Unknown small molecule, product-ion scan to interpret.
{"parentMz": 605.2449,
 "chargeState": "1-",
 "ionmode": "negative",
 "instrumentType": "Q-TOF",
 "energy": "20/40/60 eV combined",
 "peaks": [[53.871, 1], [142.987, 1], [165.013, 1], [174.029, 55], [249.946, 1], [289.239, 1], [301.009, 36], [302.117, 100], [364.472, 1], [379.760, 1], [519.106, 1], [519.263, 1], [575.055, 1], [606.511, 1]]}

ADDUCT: [2M-H]-
FORMULA: C12H21N3O4S
SMILES: Cc1cnn(C)c1S(=O)(=O)NC(CC(=O)O)C(C)(C)C
NAME: 3-(1,4-dimethyl-1H-pyrazole-5-sulfonamido)-4,4-dimethylpentanoic acid
